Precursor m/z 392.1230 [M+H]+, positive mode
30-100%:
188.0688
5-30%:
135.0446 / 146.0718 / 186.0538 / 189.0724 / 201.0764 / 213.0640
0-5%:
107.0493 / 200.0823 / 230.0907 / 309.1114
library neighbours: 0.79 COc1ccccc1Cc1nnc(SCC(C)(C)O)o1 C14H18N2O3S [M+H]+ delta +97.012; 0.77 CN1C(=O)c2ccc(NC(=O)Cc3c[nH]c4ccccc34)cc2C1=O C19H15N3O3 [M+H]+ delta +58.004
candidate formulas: C19H16F3N3O3 (+3.4 ppm), C17H27ClNO3PS (+5.0 ppm), C18H24ClF2NO2S (-6.9 ppm); 143 CHNOPSFCl formulas within 10 ppm
formula: C19H16F3N3O3
fragments: 188.0688 C9H9F3N+; 186.0538 C11H8NO2+; 135.0446 C8H7O2+
groups: aniline nitrogen; benzene ring; trifluoromethyl
smiles: FC(F)(F)Cc1cccc(NCc2noc(C3COc4ccccc4O3)n2)c1
name: N-{[5-(2,3-dihydro-1,4-benzodioxin-2-yl)-1,2,4-oxadiazol-3-yl]methyl}-3-(2,2,2-trifluoroethyl)aniline
instrument: Bruker timsTOF Pro 2
collision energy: 40 eV
ccs: 186.5
